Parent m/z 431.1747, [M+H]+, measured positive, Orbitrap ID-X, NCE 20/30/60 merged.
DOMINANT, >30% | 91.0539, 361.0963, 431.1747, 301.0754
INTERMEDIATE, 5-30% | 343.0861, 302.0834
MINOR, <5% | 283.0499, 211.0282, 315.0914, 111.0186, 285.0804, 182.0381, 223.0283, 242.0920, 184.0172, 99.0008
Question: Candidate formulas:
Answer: C21H26N4O4S (-0.1 ppm), C22H22N8S (-3.2 ppm), C11H27FN10O3S2 (-4.4 ppm); 92 CHNOPSFCl formulas within 5 ppm
Question: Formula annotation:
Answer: C21H26N4O4S
Question: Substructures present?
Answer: ester; thioether; benzene ring; imidazole; pyrimidine
Question: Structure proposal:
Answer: CCCCCOC(=O)CSc1nc2c(c(=O)n(Cc3ccccc3)c(=O)n2C)n1C
